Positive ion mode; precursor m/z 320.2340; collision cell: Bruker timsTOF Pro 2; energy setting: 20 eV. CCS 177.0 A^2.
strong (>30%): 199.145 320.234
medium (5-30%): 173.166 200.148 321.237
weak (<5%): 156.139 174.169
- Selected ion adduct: [M+H]+
- Anyone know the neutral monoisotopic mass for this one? 319.2260
- What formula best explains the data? C18H29N3O2
- Present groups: tertiary amine; urea; benzene ring; morpholine
- SMILES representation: CC(C)CN1CCOC(CNC(=O)NCCc2ccccc2)C1
